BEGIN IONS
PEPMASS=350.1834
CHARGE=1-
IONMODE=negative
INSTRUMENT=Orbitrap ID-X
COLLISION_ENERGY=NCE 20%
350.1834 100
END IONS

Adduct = [M-H]-
Candidate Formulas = C16H25N5O4 (+0.1 ppm), C18H32Cl2FN (+3.1 ppm), C13H26FN5O5 (-3.2 ppm); 15 CHNOPSFCl formulas within 5 ppm
Formula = C16H25N5O4
